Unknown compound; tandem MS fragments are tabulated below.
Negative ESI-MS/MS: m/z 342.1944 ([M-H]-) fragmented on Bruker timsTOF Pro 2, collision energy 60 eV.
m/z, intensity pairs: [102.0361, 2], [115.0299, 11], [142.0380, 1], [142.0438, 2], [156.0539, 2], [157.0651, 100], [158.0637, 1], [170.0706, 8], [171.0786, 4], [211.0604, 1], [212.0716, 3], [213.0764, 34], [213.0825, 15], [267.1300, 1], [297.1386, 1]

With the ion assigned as [M-H]-, the free molecule has mass 342.1944 + 1.0073 = 343.2017.
Against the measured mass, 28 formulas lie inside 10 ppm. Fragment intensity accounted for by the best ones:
C18H25N5O2 +2.5 ppm, 90%
C10H29N7O4S +4.4 ppm, 79%
C13H25F4N5O +6.3 ppm, 77%
C13H23F2N9 -8.1 ppm, 68%
C16H24F3N5 +9.6 ppm, 84%
Fragment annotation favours C18H25N5O2, with a +2.5 ppm error and RDBE of 9.
Identify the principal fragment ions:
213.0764 C11H9N4O-, loss of C7H15NO
170.0706 C10H8N3-, loss of C8H16N2O2
Result: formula C18H25N5O2, SMILES C1COCCC1(CNC(=O)c1cccc(-c2n[nH]c(C)n2)c1)N(C)C
